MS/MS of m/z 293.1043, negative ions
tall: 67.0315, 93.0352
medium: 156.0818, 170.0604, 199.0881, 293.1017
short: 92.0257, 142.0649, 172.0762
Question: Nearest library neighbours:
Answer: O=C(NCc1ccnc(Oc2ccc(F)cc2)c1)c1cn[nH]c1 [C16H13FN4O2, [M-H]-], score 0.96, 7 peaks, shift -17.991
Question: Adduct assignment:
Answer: [M-H]-
Question: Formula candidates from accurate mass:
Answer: C16H14N4O2 (-0.3 ppm), C8H18N6O4S (+1.9 ppm), C14H19N2O3P (-6.0 ppm), C11H20FN2O4P (-9.8 ppm); 34 CHNOPSFCl formulas within 10 ppm
Question: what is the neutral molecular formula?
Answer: C16H14N4O2
Question: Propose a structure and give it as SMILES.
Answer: O=C(NCc1ccnc(Oc2ccccc2)c1)c1cn[nH]c1
Question: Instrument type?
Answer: Bruker timsTOF Pro 2
Question: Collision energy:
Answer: 40 eV
Question: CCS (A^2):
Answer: 173.2
